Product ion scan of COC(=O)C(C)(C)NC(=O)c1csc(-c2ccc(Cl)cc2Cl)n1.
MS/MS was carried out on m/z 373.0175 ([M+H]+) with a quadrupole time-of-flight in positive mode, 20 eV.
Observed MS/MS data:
m/z I(rel)
312.997 1.00
255.939 0.12
373.018 0.11
340.992 0.06
254.954 0.03
Ion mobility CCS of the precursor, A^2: 184.3
